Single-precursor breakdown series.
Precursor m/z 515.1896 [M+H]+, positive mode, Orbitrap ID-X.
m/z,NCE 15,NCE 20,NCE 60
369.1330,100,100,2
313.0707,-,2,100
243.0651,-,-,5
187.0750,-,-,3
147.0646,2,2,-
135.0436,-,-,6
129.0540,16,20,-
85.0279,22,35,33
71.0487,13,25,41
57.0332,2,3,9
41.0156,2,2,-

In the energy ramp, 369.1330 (C21H21O6+) starts as the base peak and 313.0707 (C17H13O6+) ends as it.
1. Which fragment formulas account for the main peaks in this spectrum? 369.1330 C21H21O6+; 313.0707 C17H13O6+; 129.0540 C6H9O3+; 85.0279 C4H5O2+; 71.0487 C4H7O+
2. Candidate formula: C27H30O10
3. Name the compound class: Flavonoid glycosides
4. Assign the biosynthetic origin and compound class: Shikimates and Phenylpropanoids > Flavonoids
5. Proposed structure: c1cc(OC)ccc1-c1oc2c(CC=C(C)C)c(O)cc(O)c2c(=O)c1OC1OC(C)C(O)C(O)C1O
6. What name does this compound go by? Baohuoside I
7. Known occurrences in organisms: Epimedium sagittatum, Epimedium pubescens, Epimedium acuminatum and others
